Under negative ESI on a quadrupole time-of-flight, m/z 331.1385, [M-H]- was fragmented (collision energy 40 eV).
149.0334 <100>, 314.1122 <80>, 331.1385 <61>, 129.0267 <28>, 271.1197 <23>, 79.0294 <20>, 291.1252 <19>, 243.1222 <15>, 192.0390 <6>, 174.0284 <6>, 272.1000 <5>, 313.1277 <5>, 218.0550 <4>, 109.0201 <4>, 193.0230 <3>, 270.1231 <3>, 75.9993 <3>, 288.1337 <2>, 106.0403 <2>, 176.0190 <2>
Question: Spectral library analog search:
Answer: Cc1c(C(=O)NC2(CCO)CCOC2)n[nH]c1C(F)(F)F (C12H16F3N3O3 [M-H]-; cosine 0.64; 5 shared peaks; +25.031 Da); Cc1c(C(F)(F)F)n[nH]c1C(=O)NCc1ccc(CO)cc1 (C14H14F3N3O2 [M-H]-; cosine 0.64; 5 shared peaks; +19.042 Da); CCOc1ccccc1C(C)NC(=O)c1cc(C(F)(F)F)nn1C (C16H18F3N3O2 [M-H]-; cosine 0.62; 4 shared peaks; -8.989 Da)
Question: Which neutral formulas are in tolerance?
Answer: C14H19F3N4O2 (-0.7 ppm), C9H25N4O7P (-0.9 ppm), C18H27Cl2F (-4.8 ppm), C12H24F3N2O3P (-5.7 ppm), C11H23ClF2N4O3 (+9.3 ppm); 50 CHNOPSFCl formulas within 10 ppm
Question: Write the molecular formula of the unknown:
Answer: C14H19F3N4O2
Question: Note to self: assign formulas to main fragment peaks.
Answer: 314.1122 C14H15F3N3O2-, 291.1252 C14H16FN4O2-, 271.1197 C14H15N4O2-, 192.0390 C6H5F3N3O-, 174.0284 C6H3F3N3-, 149.0334 C5H4F3N2-, 129.0267 C5H3F2N2-, 79.0294 C4H3N2-
Question: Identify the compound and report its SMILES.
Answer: Cc1c(C(F)(F)F)n[nH]c1C(=O)N1CCCC(CC(N)=O)CC1
Question: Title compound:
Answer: 2-{1-[4-methyl-3-(trifluoromethyl)-1H-pyrazole-5-carbonyl]azepan-4-yl}acetamide
